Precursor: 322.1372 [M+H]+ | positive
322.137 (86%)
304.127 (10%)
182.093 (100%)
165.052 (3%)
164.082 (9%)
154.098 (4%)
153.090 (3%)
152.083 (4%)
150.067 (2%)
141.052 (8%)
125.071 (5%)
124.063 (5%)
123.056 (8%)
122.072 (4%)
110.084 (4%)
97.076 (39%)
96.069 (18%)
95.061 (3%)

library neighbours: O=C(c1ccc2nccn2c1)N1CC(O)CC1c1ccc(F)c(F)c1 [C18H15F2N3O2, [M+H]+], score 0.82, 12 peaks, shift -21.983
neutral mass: 321.1289
candidate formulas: C17H21FNO2P (+1.6 ppm), C14H22F2NO3P (-1.9 ppm), C8H19ClF3N7O (+2.3 ppm), C16H17F2N3O2 (+3.2 ppm), C9H22F3N5S2 (+9.5 ppm); 40 CHNOPSFCl formulas within 10 ppm
formula: C16H17F2N3O2
smiles: Cc1ncc(C(=O)N2CC(O)CC2c2cc(F)ccc2F)n1C
instrument: Bruker timsTOF Pro 2
collision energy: 40 eV
ccs: 169.6
